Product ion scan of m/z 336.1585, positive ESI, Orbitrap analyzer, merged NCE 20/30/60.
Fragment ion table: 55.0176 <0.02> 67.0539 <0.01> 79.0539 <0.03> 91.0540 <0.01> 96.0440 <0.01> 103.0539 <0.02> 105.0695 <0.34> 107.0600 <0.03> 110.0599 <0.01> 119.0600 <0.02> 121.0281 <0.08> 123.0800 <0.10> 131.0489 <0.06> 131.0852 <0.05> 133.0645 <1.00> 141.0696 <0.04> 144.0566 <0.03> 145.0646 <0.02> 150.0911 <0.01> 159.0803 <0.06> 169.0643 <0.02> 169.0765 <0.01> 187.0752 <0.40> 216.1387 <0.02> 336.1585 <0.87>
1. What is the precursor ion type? [M+H]+
2. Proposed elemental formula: C21H21NO3
3. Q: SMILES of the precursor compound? Cc1ccc(C)c(C(=O)N2CCC3(CC(=O)c4ccccc4O3)C2)c1
